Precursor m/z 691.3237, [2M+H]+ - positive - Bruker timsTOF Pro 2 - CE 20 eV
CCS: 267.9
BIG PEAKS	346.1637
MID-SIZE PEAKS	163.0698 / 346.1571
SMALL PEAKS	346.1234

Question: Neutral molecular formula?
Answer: C19H23NO5
Question: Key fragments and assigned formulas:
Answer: 346.1637 C19H24NO5+
Question: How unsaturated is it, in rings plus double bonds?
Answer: 9
